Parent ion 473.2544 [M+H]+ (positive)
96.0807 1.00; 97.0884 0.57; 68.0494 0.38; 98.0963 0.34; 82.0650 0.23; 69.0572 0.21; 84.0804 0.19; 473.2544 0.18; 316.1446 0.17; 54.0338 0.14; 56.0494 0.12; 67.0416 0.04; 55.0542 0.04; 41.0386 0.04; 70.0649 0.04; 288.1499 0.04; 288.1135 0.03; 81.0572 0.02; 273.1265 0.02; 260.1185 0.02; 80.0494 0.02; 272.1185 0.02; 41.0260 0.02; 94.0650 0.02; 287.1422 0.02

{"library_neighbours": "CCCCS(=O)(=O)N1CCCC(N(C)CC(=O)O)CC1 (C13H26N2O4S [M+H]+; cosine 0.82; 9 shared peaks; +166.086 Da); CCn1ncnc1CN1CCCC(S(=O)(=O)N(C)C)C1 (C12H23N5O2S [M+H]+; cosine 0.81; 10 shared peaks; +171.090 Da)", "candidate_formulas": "C28H32N4O3 (-0.7 ppm), C23H41ClF3O2P (-2.9 ppm), C18H33FN10O2S (-4.5 ppm); 77 CHNOPSFCl formulas within 5 ppm", "formula": "C28H32N4O3", "fragments": "97.0884 C6H11N+; 96.0807 C6H10N+; 68.0494 C4H6N+", "class": "Benzenoids > Phenol ethers", "smiles": "C1=CCOCc2cc(ccc2OCCN2CCCC2)Nc2nccc(n2)-c2cccc(c2)COC1", "name": "Pacritinib", "instrument": "Orbitrap ID-X, MSn scans merged into one pseudo-MS2", "collision_energy": "NCE 20/40/45/60 merged"}
